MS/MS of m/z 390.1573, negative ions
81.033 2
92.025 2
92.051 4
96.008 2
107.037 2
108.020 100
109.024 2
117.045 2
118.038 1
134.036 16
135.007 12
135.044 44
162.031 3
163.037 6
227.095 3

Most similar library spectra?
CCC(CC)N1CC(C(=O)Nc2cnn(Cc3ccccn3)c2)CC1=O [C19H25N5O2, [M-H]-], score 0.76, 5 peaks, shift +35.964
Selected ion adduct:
[M-H]-
Possible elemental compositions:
C21H21N5O3 (+0.3 ppm), C15H32Cl2FN3OS (+4.8 ppm), C18H22F5N3O (-9.5 ppm); 99 CHNOPSFCl formulas within 10 ppm
Proposed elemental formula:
C21H21N5O3
Assigned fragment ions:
162.031 C7H4N3O2-, 135.044 C8H7O2-, 134.036 C6H4N3O-, 108.020 C4H2N3O-, 92.051 C6H6N-
How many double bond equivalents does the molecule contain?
14
Suggested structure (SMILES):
COc1ccccc1N1CC(C(=O)Nc2cnn(Cc3ccncc3)c2)CC1=O
Which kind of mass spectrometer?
Bruker timsTOF Pro 2
CE:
60 eV
CCS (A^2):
214.9
